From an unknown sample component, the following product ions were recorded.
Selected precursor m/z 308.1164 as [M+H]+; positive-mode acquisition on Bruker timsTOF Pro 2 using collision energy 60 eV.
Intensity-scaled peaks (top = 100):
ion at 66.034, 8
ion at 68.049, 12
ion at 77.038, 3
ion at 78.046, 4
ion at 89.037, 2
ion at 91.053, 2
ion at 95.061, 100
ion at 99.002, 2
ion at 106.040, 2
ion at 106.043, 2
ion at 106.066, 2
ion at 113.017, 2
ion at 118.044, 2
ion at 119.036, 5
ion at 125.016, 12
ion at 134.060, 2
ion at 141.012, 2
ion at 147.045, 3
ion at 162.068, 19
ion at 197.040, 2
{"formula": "C15H18ClN3O2", "smiles": "Cc1n[nH]cc1CNCCc1cc(Cl)c2c(c1)OCCO2"}
